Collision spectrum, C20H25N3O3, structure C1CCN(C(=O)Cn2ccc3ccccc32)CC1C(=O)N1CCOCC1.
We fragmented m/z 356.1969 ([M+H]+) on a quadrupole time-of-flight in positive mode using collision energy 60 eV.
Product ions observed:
77.039=7|103.054=13|128.050=4|130.066=100|144.082=4.
CCS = 183.5
